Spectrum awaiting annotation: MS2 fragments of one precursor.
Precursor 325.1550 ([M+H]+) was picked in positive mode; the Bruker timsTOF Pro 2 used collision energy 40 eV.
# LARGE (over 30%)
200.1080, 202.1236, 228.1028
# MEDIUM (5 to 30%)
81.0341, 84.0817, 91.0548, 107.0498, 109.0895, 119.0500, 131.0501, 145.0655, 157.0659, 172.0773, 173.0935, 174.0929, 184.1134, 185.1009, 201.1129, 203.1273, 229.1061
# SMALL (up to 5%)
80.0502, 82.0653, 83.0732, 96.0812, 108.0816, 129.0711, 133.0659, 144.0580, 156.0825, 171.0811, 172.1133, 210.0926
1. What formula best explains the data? C19H20N2O3
2. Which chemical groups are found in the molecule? urea, benzene ring, piperidine, furan
3. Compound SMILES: C1=CC2(CCCN(C(=O)NCc3ccco3)C2)Oc2ccccc21
